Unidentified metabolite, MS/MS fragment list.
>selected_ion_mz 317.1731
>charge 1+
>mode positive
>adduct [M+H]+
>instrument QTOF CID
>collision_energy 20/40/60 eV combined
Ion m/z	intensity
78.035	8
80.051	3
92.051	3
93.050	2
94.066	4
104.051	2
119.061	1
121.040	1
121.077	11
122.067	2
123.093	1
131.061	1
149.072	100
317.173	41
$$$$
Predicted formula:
C15H20N6O2
Enter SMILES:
CN(C)c1ncccc1C(=O)NCC1CCC(c2ncn[nH]2)O1
